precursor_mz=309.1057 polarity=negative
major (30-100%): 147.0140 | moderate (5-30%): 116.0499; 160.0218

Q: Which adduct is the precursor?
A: [M-H]-
Q: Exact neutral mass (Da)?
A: 310.1140
Q: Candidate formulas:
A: C7H18ClF3N6O2 (-0.7 ppm), C11H20F5O2P (+2.8 ppm), C18H18N2OS (-3.2 ppm); 25 CHNOPSFCl formulas within 5 ppm
Q: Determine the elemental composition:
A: C18H18N2OS
Q: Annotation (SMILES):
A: Cc1cc(C)cc(NC(=O)CSc2c[nH]c3ccccc23)c1
Q: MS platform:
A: Orbitrap ID-X
Q: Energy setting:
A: 60% (normalized)
